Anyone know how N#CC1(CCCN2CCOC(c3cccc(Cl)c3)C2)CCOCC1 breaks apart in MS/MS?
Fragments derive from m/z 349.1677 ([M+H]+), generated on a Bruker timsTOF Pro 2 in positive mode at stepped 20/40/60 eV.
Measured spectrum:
- 103.0548	0.03 "C8H7+"
- 118.0659	0.03 "C8H8N+"
- 119.0733	0.03 "C8H9N+"
- 122.0968	0.05 "C8H12N+"
- 125.0157	0.03 "C7H6Cl+"
- 130.0658	0.07 "C9H8N+"
- 131.0731	0.05 "C9H9N+"
- 139.0314	0.03 "C8H8Cl+"
- 153.0352	0.03
- 154.0423	0.04 "C8H9ClN+"
- 166.0423	0.13 "C9H9ClN+"
- 180.0580	0.03 "C10H11ClN+"
- 197.0607	0.05
- 198.0684	0.07 "C10H13ClNO+"
- 305.1419	0.04 "C17H22ClN2O+"
- 349.1694	1.00 "C19H26ClN2O2+"
